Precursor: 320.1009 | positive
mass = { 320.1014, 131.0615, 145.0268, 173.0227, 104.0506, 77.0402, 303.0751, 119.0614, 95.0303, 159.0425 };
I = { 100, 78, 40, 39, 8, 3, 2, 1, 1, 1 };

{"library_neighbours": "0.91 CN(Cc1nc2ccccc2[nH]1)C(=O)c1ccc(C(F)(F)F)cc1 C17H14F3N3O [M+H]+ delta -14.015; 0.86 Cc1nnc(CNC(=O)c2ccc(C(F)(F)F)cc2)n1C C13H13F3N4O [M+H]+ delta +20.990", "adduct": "[M+H]+", "candidate_formulas": "C16H12F3N3O (+1.2 ppm), C8H16F3N5O3S (+3.2 ppm), C11H13N9OS (-8.6 ppm), C11H19ClN5O2P (-9.0 ppm); 59 CHNOPSFCl formulas within 10 ppm", "formula": "C16H12F3N3O", "precursor_ion": "C16H13F3N3O+", "fragments": "173.0227 C8H4F3O+; 145.0268 C7H4F3+", "smiles": "O=C(NCc1nc2ccccc2[nH]1)c1cccc(C(F)(F)F)c1", "instrument": "Bruker timsTOF Pro 2", "collision_energy": "20/40/60 eV combined", "ccs": "176.2"}
